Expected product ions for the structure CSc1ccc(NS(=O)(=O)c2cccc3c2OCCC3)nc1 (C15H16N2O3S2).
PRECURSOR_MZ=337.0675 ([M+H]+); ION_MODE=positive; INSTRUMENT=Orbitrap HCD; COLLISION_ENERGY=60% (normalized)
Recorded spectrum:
79.0538 7, 81.0443 4, 95.0487 3, 98.0054 4, 103.0538 6, 105.0330 35, 105.0694 24, 112.0211 3, 121.0643 5, 125.0163 100, 140.0398 66, 149.0592 5
